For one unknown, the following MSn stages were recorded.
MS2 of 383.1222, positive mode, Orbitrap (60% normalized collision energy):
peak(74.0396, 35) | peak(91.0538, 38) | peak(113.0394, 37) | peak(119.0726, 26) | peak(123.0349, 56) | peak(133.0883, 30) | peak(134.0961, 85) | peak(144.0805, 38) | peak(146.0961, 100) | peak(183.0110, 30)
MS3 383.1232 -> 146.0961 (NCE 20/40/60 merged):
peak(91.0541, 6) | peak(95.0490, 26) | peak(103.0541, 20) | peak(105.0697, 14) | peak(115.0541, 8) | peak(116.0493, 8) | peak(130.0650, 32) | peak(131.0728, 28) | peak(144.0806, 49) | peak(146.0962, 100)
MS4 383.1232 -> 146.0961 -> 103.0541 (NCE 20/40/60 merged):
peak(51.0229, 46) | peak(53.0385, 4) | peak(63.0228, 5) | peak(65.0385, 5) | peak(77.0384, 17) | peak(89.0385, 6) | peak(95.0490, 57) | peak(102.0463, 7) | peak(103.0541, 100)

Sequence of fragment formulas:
C18H21F2N2O3S+ -(C8H9F2NO3S)-> C10H12N+ -(C2H5N)-> C8H7+
{"adduct": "[M+H]+", "formula": "C18H20F2N2O3S", "smiles": "CN1CCN(S(=O)(=O)c2ccccc2OC(F)F)C(c2ccccc2)C1"}
